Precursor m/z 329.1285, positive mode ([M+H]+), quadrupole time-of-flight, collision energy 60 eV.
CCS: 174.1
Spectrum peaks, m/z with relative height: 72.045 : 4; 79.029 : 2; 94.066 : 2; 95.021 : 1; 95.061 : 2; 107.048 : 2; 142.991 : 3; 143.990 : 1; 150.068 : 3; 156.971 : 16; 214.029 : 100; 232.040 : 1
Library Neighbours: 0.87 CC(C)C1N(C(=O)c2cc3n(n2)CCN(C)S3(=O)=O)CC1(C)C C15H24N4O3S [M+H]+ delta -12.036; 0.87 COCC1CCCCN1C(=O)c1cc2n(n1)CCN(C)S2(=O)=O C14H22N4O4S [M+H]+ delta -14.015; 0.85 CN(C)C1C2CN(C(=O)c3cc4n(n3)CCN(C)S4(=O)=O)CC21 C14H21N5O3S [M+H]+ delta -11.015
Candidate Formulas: C13H20N4O4S (+2.1 ppm), C12H22ClFN2O5 (+3.3 ppm), C10H24N4O4S2 (-8.1 ppm); 59 CHNOPSFCl formulas within 10 ppm
Formula: C13H20N4O4S
Fragments: 214.029 C7H8N3O3S+; 156.971 C4HN2O3S+; 72.045 C3H6NO+
Smiles: COC1CCCN(C(=O)c2cc3n(n2)CCN(C)S3(=O)=O)C1
